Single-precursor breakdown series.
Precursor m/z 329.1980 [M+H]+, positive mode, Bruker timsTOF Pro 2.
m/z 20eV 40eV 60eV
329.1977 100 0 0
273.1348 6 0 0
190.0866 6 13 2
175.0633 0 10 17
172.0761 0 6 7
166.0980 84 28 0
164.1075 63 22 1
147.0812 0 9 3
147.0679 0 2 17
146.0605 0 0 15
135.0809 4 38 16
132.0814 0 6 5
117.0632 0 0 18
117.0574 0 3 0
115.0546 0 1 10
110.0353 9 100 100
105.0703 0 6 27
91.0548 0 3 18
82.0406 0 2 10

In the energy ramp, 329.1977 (C18H25N4O2+) starts as the base peak and 110.0353 (C4H4N3O+) ends as it.
Fragments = 190.0866 C11H12NO2+; 166.0980 C8H12N3O+; 164.1075 C10H14NO+; 147.0679 C7H7N4+; 146.0605 C9H8NO+; 135.0809 C9H11O+; 110.0353 C4H4N3O+; 105.0703 C8H9+
Formula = C18H24N4O2
Smiles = COc1cccc2c1CCN(C(=O)Nc1cnn(CC(C)C)c1)C2
